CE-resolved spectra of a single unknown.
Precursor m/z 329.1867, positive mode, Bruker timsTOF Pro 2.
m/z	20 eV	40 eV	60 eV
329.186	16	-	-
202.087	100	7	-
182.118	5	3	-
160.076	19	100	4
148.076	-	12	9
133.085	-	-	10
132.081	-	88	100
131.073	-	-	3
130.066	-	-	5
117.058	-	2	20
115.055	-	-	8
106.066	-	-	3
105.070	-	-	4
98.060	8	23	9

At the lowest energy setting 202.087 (C12H12NO2+) is the base peak; at the highest, 132.081 (C9H10N+) is.
adduct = [M+H]+
fragments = 202.087 C12H12NO2+, 160.076 C10H10NO+, 148.076 C9H10NO+, 132.081 C9H10N+, 117.058 C8H7N+, 98.060 C5H8NO+
formula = C19H24N2O3
smiles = O=C1CCc2ccccc2N1CCC(=O)N1CCOCC1C1CC1
